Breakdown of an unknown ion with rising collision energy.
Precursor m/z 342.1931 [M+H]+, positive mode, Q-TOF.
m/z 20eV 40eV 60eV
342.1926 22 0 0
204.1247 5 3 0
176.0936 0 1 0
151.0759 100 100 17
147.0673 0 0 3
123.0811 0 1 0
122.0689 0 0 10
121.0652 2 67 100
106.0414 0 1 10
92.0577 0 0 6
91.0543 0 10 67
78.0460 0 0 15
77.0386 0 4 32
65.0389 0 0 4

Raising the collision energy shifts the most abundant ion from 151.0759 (C9H11O2+) to 121.0652 (C8H9O+).
For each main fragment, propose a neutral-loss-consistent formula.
151.0759 C9H11O2+; 121.0652 C8H9O+; 91.0543 C7H7+; 78.0460 C6H6+; 77.0386 C6H5+
Best-fit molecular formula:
C18H23N5O2
Resolved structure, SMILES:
CCN(Cc1ccc(OC)cc1OC)c1nc(C)nc2c1cnn2C
